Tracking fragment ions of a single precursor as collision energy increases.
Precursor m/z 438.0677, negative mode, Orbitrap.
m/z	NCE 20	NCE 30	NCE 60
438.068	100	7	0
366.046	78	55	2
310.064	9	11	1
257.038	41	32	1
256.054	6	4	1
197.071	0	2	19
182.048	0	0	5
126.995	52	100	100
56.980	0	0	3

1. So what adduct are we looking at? [M-H]-
2. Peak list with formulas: 366.046 C19H13ClN3OS-, 257.038 C15H10ClO2-
3. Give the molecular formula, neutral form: C22H18ClN3O3S
4. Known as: 2-(3-chlorophenoxy)-N-(6-methyl-5-oxo-5,6-dihydropyrido[2,3-b][1,5]benzothiazepin-9-yl)propanamide
5. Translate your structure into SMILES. CC(Oc1cccc(Cl)c1)C(=O)Nc1ccc2c(c1)Sc1ncccc1C(=O)N2C
